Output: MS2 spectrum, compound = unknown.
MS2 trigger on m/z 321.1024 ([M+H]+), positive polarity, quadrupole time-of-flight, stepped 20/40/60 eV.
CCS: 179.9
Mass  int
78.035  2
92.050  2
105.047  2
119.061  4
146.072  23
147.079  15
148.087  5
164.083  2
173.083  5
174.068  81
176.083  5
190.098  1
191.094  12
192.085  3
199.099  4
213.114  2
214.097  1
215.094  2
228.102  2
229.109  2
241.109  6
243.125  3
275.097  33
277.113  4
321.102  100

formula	C14H16N4O3S
smiles	O=C(NC1(C(=O)O)CCSC1)c1cnc2c(c1)c(C)nn2C
